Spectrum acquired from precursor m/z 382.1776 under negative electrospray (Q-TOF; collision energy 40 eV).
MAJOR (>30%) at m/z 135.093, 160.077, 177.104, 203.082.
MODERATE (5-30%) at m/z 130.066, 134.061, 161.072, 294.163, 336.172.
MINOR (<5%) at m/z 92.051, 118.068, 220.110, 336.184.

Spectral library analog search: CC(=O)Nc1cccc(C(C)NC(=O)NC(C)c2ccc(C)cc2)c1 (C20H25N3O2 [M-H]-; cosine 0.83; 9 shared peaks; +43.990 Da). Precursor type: [M+HCOO]-. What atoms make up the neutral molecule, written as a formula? C20H23N3O2. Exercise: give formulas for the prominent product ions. 336.172 C20H22N3O2-, 294.163 C18H20N3O-, 203.082 C11H11N2O2-, 177.104 C10H13N2O-, 161.072 C9H9N2O-, 160.077 C10H10NO-, 135.093 C8H11N2-, 130.066 C9H8N-. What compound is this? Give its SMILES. CC(=O)Nc1cccc(C(C)NC(=O)NC2CCc3ccccc32)c1.
